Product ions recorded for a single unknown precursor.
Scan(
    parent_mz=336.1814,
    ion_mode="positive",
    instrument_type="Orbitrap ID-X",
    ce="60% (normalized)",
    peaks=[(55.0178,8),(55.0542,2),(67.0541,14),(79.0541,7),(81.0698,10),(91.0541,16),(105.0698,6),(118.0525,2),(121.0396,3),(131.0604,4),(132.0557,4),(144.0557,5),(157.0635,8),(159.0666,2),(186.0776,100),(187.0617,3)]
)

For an [M+H]+ ion, the uncharged species has mass 336.1814 - 1.0073 = 335.1741 Da.
Candidates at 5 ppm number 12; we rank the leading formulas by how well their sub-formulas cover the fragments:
C19H21N5O -1.5 ppm, 100%
C16H22FN5O2 -4.9 ppm, 100%
C15H26FNO6 -0.9 ppm, 74%
C16H30FNOS2 -3.5 ppm, 74%
Equal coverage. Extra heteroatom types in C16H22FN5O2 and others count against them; C19H21N5O stands (-1.5 ppm, RDBE 12).
Fragments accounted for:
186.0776 C9H8N5+, loss of C10H14O
157.0635 C9H7N3+, loss of C10H15N2O
144.0557 C8H6N3+, loss of C11H16N2O
132.0557 C7H6N3+, loss of C12H16N2O
131.0604 C8H7N2+, loss of C11H15N3O
121.0396 C6H5N2O+, loss of C13H17N3
81.0698 C6H9+, loss of C13H13N5O
79.0541 C6H7+, loss of C13H15N5O
67.0541 C5H7+, loss of C14H15N5O
Fragment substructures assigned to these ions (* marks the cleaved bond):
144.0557 *c1cccnc1-n1cccn1
81.0698 *C1CCCCC1
The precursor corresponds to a C19H21N5O species with structure c1cnc(-n2cccn2)c(-c2noc(C3CC3C3CCCCC3)n2)c1.
